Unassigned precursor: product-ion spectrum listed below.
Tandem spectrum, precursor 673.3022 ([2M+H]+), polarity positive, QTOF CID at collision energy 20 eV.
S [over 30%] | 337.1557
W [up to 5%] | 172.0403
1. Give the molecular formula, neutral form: C20H20N2O3
2. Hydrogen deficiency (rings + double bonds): 12
3. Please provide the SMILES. COc1cc(CCNC(=O)c2c[nH]c(=O)c3ccccc23)ccc1C
